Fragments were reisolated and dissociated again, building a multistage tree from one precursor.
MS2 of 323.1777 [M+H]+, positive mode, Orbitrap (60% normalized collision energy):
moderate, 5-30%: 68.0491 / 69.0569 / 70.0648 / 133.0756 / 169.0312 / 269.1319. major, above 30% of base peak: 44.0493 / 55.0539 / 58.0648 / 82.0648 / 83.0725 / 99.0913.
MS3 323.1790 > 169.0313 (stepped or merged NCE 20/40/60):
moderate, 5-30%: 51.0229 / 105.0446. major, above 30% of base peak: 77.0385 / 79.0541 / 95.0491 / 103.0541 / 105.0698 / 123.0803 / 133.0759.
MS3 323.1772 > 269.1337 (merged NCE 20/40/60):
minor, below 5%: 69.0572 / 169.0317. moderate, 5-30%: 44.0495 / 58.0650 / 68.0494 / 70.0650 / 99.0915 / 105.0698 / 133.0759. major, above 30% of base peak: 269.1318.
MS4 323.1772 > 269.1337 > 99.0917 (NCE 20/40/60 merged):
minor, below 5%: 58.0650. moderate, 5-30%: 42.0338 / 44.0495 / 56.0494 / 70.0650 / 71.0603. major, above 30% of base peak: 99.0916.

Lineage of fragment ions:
C17H27N2O2S+ -(C9H18N2)-> C8H9O2S+
C17H27N2O2S+ -(C4H6)-> C13H21N2O2S+ -(C8H10O2S)-> C5H11N2+
{"formula": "C17H26N2O2S", "smiles": "Cc1ccc(S(=O)(=O)N2CCCN(C3CCC3)CC2)cc1C"}
